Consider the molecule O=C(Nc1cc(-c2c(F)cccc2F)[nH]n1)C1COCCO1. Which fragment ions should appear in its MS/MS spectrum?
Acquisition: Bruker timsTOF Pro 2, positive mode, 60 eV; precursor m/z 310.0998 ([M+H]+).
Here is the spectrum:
strong (>30%): 196.0681 [C9H8F2N3+] 179.0421 [C9H5F2N2+] 154.0464 152.0309 149.0514 142.0466 127.0354 87.0439 [C4H7O2+]
